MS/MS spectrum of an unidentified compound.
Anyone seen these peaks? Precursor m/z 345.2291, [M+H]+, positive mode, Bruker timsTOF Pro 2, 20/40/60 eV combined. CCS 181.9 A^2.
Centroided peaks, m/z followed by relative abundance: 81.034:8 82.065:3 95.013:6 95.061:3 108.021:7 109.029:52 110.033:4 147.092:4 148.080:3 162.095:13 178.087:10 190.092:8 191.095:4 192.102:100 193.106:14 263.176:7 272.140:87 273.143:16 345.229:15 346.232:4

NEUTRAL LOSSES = C4H11N (diethylamine) to 272.140
FORMULA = C19H28N4O2
SMILES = CCN(CC)Cc1ccc(C(=O)N2CCCC2Cn2cc(C)cn2)o1
